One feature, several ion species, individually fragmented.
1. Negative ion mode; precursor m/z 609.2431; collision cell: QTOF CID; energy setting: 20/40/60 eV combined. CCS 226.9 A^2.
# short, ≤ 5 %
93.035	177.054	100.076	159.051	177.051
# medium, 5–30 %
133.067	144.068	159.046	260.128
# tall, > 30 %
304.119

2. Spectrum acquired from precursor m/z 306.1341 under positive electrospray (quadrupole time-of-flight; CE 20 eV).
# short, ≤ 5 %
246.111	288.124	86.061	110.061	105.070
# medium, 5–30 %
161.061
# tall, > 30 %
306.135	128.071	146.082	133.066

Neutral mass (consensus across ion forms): 305.1252 from 609.2431 as [2M-H]-, 305.1268 from 306.1341 as [M+H]+
formula: C16H19NO5
fragments: from the [M+H]+ precursor, 288.124 C16H18NO4+, 161.061 C10H9O2+, 146.082 C6H12NO3+, 133.066 C9H9O+, 128.071 C6H10NO2+
smiles: C1(C(=O)N2CCOC(CC(=O)O)C2)COc2ccccc2C1
